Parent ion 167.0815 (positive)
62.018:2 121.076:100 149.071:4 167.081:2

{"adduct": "[M+H]+", "formula": "C8H10N2O2", "smiles": "Cc1nccc(CCC(=O)O)n1", "instrument": "Orbitrap ID-X", "collision_energy": "30% (normalized)"}
